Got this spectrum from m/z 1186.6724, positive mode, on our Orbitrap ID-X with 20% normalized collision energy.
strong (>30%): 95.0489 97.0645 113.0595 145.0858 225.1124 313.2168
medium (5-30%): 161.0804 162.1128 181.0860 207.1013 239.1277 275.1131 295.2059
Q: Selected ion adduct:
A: [M+NH4]+
Q: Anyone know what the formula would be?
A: C60H96O22
Q: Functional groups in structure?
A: ester, ketone, alcohol, methoxy, glycoside, steroid-type tetracycle
Q: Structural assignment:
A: CC=C(C)C(=O)OC1CC2C(CC=C3CC(OC4CC(OC)C(OC5CC(OC)C(OC6CC(OC)C(OC7CC(OC)C(OC8OC(CO)C(O)C(O)C8O)C(C)O7)C(C)O6)C(C)O5)C(C)O4)CCC32C)C2(O)CCC(C(C)=O)C12C
Q: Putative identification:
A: Hoodigoside I
Q: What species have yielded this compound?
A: Hoodia gordonii
